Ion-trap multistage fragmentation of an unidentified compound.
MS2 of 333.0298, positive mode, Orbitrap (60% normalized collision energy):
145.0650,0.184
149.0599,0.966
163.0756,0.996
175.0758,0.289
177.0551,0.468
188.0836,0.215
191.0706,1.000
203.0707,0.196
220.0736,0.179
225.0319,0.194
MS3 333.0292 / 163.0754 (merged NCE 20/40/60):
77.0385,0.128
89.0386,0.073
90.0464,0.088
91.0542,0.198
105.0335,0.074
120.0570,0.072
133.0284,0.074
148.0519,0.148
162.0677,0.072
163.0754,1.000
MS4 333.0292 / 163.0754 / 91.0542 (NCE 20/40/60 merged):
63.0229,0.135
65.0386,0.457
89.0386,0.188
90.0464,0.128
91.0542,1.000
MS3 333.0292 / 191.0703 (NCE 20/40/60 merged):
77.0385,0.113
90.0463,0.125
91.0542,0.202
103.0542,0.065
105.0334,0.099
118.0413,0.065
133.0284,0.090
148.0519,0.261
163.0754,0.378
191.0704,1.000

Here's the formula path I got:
C14H15Cl2O5+, minus C4H4Cl2O3 gives C10H11O2+
C14H15Cl2O5+, minus C3H4Cl2O2 gives C11H11O3+
What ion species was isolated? [M+H]+. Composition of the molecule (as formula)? C14H14Cl2O5. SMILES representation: COc1cc(OC)c2c(=O)oc(CC(O)C(Cl)Cl)cc2c1. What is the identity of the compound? 3-(3,3-dichloro-2-hydroxypropyl)-6,8-dimethoxyisochromen-1-one.
